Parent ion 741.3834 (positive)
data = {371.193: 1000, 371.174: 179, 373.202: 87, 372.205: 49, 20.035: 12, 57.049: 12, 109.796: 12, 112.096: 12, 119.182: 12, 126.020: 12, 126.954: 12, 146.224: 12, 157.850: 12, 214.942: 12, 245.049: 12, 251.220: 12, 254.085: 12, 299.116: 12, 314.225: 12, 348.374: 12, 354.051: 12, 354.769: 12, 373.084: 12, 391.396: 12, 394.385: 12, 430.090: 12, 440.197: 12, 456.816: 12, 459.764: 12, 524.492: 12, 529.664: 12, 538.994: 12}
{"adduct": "[2M+H]+", "neutral_mass": "370.1868", "formula": "C19H25F3N2O2", "instrument": "Bruker timsTOF Pro 2", "collision_energy": "20/40/60 eV combined", "ccs": "239.8"}
